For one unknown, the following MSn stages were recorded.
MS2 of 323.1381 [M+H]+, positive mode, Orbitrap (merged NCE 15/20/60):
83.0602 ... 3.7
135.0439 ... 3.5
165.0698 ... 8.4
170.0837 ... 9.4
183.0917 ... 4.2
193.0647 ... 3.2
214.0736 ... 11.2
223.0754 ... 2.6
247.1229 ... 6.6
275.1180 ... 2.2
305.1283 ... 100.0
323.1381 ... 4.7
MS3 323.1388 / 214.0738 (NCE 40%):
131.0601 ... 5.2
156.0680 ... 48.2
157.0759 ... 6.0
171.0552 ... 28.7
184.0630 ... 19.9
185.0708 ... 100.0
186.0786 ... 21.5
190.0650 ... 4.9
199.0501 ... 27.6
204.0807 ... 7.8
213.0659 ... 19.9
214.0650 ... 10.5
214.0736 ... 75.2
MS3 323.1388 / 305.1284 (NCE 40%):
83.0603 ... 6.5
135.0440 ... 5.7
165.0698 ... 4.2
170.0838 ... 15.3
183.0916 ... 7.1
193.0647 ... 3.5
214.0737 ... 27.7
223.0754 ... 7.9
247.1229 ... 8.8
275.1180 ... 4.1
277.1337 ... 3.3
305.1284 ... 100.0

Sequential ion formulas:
C19H19N2O3+, minus C7H9O gives C12H10N2O2+
C19H19N2O3+, minus H2O gives C19H17N2O2+
{"formula": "C19H18N2O3", "smiles": "n1ccn(C)c1CC(O)(c1ccccc1)c1ccc2c(c1)OCO2"}
